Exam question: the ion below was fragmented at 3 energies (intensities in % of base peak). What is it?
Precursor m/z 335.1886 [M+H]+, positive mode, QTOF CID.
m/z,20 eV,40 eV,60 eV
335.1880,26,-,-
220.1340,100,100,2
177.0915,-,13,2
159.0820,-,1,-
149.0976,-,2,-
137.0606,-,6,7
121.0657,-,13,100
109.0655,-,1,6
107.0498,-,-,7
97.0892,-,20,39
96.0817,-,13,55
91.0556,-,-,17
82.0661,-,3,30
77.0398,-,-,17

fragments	220.1340 C13H18NO2+; 177.0915 C11H13O2+; 97.0892 C6H11N+; 96.0817 C6H10N+; 82.0661 C5H8N+
formula	C17H23FN4O2
smiles	COc1ccc(OC2CCN(Cc3ncnn3CCF)CC2)cc1
name	1-{[1-(2-fluoroethyl)-1H-1,2,4-triazol-5-yl]methyl}-4-(4-methoxyphenoxy)piperidine
